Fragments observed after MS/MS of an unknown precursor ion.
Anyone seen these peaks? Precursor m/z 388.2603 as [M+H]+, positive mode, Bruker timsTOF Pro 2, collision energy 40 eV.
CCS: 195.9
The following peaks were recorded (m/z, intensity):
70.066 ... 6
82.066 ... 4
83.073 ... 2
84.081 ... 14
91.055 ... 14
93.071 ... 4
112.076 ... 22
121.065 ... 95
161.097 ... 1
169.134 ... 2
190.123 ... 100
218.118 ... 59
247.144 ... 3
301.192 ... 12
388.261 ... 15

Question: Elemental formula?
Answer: C22H33N3O3
Question: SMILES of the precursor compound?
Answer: CC1C(N2CCOCC2)CCN1Cc1ccccc1OCC(=O)N1CCCC1
